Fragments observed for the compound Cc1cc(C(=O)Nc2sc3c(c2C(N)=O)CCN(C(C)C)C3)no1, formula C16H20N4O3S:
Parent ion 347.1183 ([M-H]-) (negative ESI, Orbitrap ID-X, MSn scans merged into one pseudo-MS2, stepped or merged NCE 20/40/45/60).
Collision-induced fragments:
(41.003,3)
(41.998,18)
(56.980,4)
(64.019,5)
(65.998,16)
(90.035,12)
(122.007,3)
(125.035,4)
(150.002,56)
(151.010,4)
(191.028,31)
(193.007,23)
(195.095,3)
(221.075,8)
(264.081,7)
(347.117,100)
